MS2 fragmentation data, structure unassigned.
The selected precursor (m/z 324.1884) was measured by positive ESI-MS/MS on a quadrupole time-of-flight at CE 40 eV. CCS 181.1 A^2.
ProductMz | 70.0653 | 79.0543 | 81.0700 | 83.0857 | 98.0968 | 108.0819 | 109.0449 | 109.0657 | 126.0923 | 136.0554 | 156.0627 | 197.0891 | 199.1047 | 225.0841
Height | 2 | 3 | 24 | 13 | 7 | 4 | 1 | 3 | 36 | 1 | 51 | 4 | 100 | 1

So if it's [M+H]+, the molecule itself is 324.1884 - 1.0073 = 323.1811 Da.
Taking C17H23F2N3O from the 23 candidates at 10 ppm (+0.6 ppm error, RDBE 7).
Fragment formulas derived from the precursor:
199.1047 C10H13F2N2+, loss of C7H11NO
156.0627 C8H8F2N+, loss of C9H16N2O
126.0923 C7H12NO+, loss of C10H12F2N2
83.0857 C6H11+, loss of C11H13F2N3O
81.0700 C6H9+, loss of C11H15F2N3O
Observed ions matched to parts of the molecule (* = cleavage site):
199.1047 *N1CCN(c2cc(F)ccc2F)CC1
126.0923 *C(=O)C1CCCC(N)C1
83.0857 *C1CCCC(*)C1
81.0700 *C1CCCC(*)C1
The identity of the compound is NC1CCCC(C(=O)N2CCN(c3cc(F)ccc3F)CC2)C1, formula C17H23F2N3O.
